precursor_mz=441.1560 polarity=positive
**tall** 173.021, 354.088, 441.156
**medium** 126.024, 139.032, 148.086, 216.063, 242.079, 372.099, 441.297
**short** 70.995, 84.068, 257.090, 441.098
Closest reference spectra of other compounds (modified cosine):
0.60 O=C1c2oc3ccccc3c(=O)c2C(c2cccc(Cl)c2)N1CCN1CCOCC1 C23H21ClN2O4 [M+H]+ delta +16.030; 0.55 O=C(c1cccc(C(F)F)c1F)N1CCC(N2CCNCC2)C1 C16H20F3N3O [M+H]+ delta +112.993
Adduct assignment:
[M+H]+
Possible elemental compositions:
C20H23F3N4O2S (-1.5 ppm), C19H21N8O3P (+3.0 ppm), C15H26F6N4S2 (-3.6 ppm), C23H25FN4S2 (-4.0 ppm), C18H17FN10O3 (+4.1 ppm); 126 CHNOPSFCl formulas within 5 ppm
Top-ranked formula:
C20H23F3N4O2S
Label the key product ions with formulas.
354.088 C16H15F3N3OS+; 257.090 C12H12F3N2O+; 242.079 C12H11F3NO+; 216.063 C10H9F3NO+; 173.021 C8H4F3O+; 139.032 C6H7N2S+; 126.024 C5H6N2S+; 84.068 C4H8N2+
Which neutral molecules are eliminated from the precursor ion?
C4H9NO (morpholine) to 354.088
Compound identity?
4-[(2-{4-[3-(TRIFLUOROMETHYL)BENZOYL]PIPERAZIN-1-YL}-1,3-THIAZOL-4-YL)METHYL]MORPHOLINE
Molecular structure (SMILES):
O=C(c1cccc(C(F)(F)F)c1)N1CCN(c2nc(CN3CCOCC3)cs2)CC1
MS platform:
Orbitrap ID-X
CE:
NCE 20/45/60 merged
